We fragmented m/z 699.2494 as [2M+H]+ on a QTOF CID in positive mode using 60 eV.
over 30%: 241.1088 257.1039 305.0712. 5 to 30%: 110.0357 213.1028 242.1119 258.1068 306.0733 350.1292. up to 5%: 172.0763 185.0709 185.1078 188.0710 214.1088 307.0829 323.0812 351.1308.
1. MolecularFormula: C15H19N5O3S
2. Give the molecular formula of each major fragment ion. 241.1088 C13H13N4O+, 110.0357 C4H4N3O+
3. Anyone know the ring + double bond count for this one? 9
4. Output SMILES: n1cc(C(=O)N2CCCc3cc(S(=O)(=O)N(C)C)ccc32)n(C)n1
